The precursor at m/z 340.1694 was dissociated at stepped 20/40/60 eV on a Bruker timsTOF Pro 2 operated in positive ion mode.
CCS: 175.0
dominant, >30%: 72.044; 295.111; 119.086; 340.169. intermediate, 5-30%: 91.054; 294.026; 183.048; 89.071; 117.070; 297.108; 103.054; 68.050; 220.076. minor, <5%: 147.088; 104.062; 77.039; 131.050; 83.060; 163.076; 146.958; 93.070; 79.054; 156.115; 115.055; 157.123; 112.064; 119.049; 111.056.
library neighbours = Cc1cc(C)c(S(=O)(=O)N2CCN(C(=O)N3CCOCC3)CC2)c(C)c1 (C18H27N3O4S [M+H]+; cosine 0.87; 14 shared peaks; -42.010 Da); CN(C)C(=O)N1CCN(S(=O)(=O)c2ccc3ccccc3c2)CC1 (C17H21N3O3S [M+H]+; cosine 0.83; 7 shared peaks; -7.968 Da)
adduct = [M+H]+
neutral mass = 339.1617
candidate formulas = C24H21NO (-0.6 ppm), C16H25N3O3S (+1.4 ppm), C11H20F3N7O2 (-2.8 ppm), C15H30ClNO3S (-4.0 ppm), C13H24ClF2N5O (-4.8 ppm); 41 CHNOPSFCl formulas within 10 ppm
formula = C16H25N3O3S
fragments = 295.111 C14H19N2O3S+, 119.086 C9H11+, 72.044 C3H6NO+
diagnostic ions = 77.039 = phenyl
rdbe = 6
name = N,N-dimethyl-4-(2,4,6-trimethylbenzenesulfonyl)piperazine-1-carboxamide
smiles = Cc1cc(C)c(S(=O)(=O)N2CCN(C(=O)N(C)C)CC2)c(C)c1
